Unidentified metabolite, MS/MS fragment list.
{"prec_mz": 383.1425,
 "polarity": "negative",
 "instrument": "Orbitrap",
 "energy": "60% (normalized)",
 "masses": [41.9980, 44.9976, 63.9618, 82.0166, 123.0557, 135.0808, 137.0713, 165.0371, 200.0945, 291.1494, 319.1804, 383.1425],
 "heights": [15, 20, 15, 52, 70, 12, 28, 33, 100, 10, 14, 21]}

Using [M-H]-, the arithmetic 383.1425 + 1.0073 gives 384.1498 Da for M.
Considering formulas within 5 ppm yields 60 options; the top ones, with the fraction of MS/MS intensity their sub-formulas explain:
C15H25N6O2PS +0.1 ppm, 100%
C11H22F2N8O3S -1.5 ppm, 100%
C21H24N2O3S -2.6 ppm, 100%
Result: C21H24N2O3S (-2.6 ppm, RDBE 11). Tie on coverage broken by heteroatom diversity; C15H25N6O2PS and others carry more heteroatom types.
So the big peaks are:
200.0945 C12H12N2O-, loss of C9H11O2S
165.0371 C9H9OS-, loss of C12H14N2O2
63.9618 O2S-, loss of C21H23N2O
41.9980 CNO-, loss of C20H23NO2S; cyanate
Spectrum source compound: Cc1cc(C)c(S(=O)(=O)Nc2cc3c4c(c2)C(C)C(=O)N4CCC3)c(C)c1, C21H24N2O3S.
